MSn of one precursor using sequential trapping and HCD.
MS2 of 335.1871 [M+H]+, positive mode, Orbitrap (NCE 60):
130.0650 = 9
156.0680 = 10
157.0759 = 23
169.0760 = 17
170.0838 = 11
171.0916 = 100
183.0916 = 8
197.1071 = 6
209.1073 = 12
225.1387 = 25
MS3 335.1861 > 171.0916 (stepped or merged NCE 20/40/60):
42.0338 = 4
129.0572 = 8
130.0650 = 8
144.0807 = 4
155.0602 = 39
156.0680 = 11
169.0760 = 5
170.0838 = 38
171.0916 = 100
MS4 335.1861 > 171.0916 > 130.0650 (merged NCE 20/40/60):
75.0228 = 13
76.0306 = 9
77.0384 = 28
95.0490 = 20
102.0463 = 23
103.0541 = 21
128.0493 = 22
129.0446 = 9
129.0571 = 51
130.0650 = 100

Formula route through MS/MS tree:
C20H23N4O+ -(C9H12N2O)-> C11H11N2+ -(C2H3N)-> C9H8N+
Q: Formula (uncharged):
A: C20H22N4O
Q: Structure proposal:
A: Cc1cnc(OCC2CCCN(c3ccnc4ccccc34)C2)nc1
